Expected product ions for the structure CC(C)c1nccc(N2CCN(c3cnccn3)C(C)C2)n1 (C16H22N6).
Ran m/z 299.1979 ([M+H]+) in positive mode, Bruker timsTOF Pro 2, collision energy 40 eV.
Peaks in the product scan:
high [over 30%]: 122.072 [C6H8N3+] / 162.103 [C9H12N3+] / 164.118 [C9H14N3+] / 178.134 [C10H16N3+]
mid [5 to 30%]: 69.045 / 79.030 [C4H3N2+] / 95.061 [C5H7N2+] / 109.075 [C6H9N2+] / 121.076 [C7H9N2+] / 148.087 [C8H10N3+] / 149.093 [C8H11N3+] / 151.123 / 204.150 [C12H18N3+] / 299.198 [C16H23N6+]
CCS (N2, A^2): 175.8
